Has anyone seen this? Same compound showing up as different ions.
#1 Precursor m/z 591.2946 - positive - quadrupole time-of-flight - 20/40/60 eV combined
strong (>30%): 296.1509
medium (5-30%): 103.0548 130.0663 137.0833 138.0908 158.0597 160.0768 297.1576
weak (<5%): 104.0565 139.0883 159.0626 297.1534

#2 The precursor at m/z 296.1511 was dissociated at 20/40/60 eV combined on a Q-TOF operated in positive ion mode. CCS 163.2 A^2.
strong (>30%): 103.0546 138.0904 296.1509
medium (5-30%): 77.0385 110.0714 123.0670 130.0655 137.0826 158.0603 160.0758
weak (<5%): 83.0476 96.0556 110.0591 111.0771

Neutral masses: 295.1437 from 591.2946 as [2M+H]+, 295.1438 from 296.1511 as [M+H]+.
Question: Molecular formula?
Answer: C16H17N5O
Question: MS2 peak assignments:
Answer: from the [M+H]+ precursor, 158.0603 C10H8NO+; 137.0826 C6H9N4+; 130.0655 C9H8N+; 123.0670 C5H7N4+; 77.0385 C6H5+
Question: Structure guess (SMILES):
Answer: c1(CN2CCn3c(C)nnc3C2)coc(-c2ccccc2)n1
